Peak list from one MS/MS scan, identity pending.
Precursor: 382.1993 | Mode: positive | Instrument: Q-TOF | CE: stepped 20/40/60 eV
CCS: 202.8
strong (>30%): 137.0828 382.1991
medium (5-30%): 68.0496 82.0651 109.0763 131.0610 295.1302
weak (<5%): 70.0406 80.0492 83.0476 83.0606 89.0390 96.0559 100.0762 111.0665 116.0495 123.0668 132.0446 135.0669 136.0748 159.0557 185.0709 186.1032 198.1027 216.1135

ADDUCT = [M+H]+
NEUTRAL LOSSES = C4H9NO (morpholine) to 295.1302
FORMULA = C19H23N7O2
SMILES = c1(CN2CCOCC2)ccc(-c2noc(C3Cn4cnnc4CN3C)n2)cc1
